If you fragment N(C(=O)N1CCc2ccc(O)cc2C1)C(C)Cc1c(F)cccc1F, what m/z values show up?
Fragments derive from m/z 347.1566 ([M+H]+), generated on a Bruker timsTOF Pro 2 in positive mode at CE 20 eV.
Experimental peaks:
(347.157,87) C19H21F2N2O2+
(176.071,40) C10H10NO2+
(150.092,100)
(133.065,3)
(121.065,9) C8H9O+
Collision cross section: 178.2
